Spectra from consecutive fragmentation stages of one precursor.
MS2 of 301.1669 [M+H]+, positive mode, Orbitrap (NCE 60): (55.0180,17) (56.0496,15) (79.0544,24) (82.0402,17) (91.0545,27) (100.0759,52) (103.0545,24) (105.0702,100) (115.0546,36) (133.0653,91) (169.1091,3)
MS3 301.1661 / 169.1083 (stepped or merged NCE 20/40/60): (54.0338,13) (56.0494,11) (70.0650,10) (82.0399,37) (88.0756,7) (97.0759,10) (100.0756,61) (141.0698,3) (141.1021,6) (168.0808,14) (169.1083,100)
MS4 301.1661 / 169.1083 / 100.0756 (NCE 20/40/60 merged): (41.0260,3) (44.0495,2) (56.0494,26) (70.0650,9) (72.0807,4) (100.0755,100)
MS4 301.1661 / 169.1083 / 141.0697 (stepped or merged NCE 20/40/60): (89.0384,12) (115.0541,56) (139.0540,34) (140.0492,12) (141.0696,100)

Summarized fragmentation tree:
C16H21N4O2+, minus C9H8O gives C7H13N4O+, minus C2H3N3 gives C5H10NO+
Formula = C16H20N4O2
Smiles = OC1c2ccccc2CC1n1cc(CN2CCOCC2)nn1
